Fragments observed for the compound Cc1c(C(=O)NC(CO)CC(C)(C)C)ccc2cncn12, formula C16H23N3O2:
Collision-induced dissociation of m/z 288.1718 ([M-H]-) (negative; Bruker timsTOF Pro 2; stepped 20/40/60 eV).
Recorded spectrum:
strong (>30%): 130.0521 288.1717
medium (5-30%): 116.0350 131.0615
Collision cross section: 182.7
